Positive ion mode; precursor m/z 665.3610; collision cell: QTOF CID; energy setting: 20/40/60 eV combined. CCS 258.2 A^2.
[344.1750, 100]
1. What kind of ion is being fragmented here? [2M+Na]+
2. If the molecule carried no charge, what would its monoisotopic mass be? 321.1853
3. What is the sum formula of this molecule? C17H24FN3O2
4. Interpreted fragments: 344.1750 C17H24FN3NaO2+
